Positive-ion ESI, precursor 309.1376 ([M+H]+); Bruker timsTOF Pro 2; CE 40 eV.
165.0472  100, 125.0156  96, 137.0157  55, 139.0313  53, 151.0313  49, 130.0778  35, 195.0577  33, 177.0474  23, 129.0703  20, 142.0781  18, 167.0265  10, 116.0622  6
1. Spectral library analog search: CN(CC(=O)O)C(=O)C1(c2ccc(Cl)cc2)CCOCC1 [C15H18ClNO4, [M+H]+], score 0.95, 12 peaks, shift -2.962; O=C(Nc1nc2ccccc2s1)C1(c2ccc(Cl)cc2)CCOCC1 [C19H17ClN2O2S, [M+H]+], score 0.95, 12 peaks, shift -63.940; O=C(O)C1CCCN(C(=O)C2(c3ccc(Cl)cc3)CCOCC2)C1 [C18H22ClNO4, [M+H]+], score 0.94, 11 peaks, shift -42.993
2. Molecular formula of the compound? C16H21ClN2O2
3. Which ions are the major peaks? 165.0472 C10H10Cl+, 137.0157 C8H6Cl+, 125.0156 C7H6Cl+
4. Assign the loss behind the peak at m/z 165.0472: C6H12N2O2
5. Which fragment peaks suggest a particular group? 125.0156 = chlorobenzyl
6. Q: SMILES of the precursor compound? NC1CCN(C(=O)C2(c3ccc(Cl)cc3)CCOCC2)C1
7. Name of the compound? (3R)-1-[4-(4-chlorophenyl)oxane-4-carbonyl]pyrrolidin-3-amine
